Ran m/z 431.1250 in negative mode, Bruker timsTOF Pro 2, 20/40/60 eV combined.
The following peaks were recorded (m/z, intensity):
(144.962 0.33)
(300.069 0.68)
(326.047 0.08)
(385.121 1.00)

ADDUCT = [M+HCOO]-
NEUTRAL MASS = 386.1276
FORMULA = C17H24Cl2N4O2
PRECURSOR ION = C18H25Cl2N4O4-
SMILES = CC(C)NC(=O)NCCN1CCC(NC(=O)c2cc(Cl)cc(Cl)c2)C1
